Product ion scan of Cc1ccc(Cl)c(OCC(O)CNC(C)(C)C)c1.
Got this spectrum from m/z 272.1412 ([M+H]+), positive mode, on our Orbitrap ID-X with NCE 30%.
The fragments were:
  216.078(100%) "C10H15ClNO2+"
  56.049(38%) "C3H6N+"
  74.060(28%) "C3H8NO+"
  181.041(17%) "C10H10ClO+"
  57.070(14%) "C4H9+"
  198.068(10%) "C10H13ClNO+"
  155.026(9%) "C8H8ClO+"
  169.041(4%) "C9H10ClO+"
  272.141(4%) "C14H23ClNO2+"
